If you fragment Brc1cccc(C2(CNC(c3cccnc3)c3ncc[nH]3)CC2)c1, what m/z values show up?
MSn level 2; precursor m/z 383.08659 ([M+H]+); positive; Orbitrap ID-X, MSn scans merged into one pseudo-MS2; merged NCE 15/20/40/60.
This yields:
Dominant (>30%): [158.07124 [C9H8N3+]]
Intermediate (5-30%): [96.04436; 104.04944 [C7H6N+]; 117.04469 [C7H5N2+]; 130.07762 [C10H10+]; 131.06032 [C8H7N2+]; 157.06354 [C9H7N3+]; 208.99611 [C10H10Br+]; 226.02286 [C10H13BrN+]]
Minor (<5%): [63.02289 [C5H3+]; 90.03380 [C6H4N+]; 95.04912; 115.05416 [C9H7+]; 118.05251 [C7H6N2+]; 129.06979 [C10H9+]]
